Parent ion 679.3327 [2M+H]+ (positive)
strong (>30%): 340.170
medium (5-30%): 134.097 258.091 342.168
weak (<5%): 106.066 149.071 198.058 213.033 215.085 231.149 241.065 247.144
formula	C16H25N3O3S
precursor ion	C32H51N6O6S2+
fragments	258.091 C10H16N3O3S+; 231.149 C14H19N2O+; 106.066 C7H8N+
smiles	CN(C)S(=O)(=O)c1ccc(CNC(=O)NC2CCCCC2)cc1
instrument	Bruker timsTOF Pro 2
collision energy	20/40/60 eV combined
ccs	258.2
